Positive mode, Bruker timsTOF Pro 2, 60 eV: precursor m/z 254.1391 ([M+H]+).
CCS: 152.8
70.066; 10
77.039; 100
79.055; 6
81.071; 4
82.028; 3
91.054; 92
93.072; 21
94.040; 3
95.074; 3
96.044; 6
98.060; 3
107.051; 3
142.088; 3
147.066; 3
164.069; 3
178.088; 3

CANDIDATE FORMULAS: C13H19NO4 (+1.6 ppm), C11H21F2NOS (+2.5 ppm), C10H20FNO5 (-2.9 ppm), C7H20N5O3P (+5.7 ppm), C14H20FNS (+7.0 ppm); 9 CHNOPSFCl formulas within 10 ppm
FORMULA: C13H19NO4
FRAGMENTS: 178.088 C10H12NO2+, 96.044 C5H6NO+, 93.072 C7H9+, 91.054 C7H7+, 81.071 C6H9+, 79.055 C6H7+, 77.039 C6H5+, 70.066 C4H8N+
DIAGNOSTIC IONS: 70.066 = pyrrolinium (proline/pyrrolidine immonium)
SMILES: C1CCC2(C(=O)N3CCC(C(=O)O)C3)CCOC12
